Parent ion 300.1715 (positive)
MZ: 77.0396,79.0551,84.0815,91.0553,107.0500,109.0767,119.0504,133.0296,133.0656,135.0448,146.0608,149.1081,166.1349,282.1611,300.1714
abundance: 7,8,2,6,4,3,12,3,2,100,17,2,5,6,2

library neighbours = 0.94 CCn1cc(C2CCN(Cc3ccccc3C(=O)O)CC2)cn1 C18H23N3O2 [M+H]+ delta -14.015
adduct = [M+H]+
candidate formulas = C8H23FN7O2P (+2.5 ppm), C17H21N3O2 (+2.8 ppm), C12H27FNO4P (-6.5 ppm), C14H25N3O2S (-8.4 ppm); 21 CHNOPSFCl formulas within 10 ppm
formula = C17H21N3O2
fragments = 146.0608 C9H8NO+, 135.0448 C8H7O2+, 119.0504 C8H7O+, 79.0551 C6H7+, 77.0396 C6H5+
diagnostic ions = 91.0553 = benzyl/tropylium; 84.0815 = tetrahydropyridinium (piperidine type); 77.0396 = phenyl
rdbe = 9
smiles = Cn1nccc1C1CCN(Cc2ccccc2C(=O)O)CC1
instrument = Bruker timsTOF Pro 2
collision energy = 40 eV
ccs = 173.1
